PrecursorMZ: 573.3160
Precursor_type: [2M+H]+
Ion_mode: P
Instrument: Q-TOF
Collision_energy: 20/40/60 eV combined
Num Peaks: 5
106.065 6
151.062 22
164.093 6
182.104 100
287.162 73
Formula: C14H18N6O
Smiles: N(C)(C(=O)c1nc2n(n1)CCCN2)C(C)c1cccnc1
